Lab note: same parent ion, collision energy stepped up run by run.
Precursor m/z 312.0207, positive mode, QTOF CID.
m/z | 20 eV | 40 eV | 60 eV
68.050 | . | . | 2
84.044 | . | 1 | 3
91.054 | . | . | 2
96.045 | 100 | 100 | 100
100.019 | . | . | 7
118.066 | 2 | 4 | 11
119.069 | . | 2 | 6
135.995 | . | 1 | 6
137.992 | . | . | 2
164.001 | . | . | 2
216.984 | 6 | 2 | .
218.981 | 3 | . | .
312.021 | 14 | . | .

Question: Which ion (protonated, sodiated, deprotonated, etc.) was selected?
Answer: [M+H]+
Question: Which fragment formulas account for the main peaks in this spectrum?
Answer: 96.045 C5H6NO+
Question: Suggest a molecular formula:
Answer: C12H10ClN3O3S
Question: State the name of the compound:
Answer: 3-chloro-2-cyano-N-[(5-methyl-1,3-oxazol-2-yl)methyl]benzene-1-sulfonamide
Question: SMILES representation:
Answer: Cc1cnc(CNS(=O)(=O)c2cccc(Cl)c2C#N)o1
